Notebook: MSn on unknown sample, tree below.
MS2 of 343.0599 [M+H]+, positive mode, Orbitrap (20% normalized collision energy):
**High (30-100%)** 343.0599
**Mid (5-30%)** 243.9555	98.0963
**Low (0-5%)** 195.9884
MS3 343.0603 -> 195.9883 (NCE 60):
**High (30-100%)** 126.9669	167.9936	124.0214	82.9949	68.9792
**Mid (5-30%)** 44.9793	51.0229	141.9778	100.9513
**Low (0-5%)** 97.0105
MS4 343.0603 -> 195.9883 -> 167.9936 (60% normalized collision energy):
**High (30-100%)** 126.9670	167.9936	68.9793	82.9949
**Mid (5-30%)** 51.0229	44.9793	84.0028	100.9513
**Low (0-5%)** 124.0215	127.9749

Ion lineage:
C14H19N2O2S3+ -(C6H13NOS)-> C8H6NOS2+ -(CO)-> C7H6NS2+
- Anyone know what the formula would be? C14H18N2O2S3
- What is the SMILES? C1CN(S(=O)(=O)c2ccc(-c3csc(C)n3)s2)CCC1C
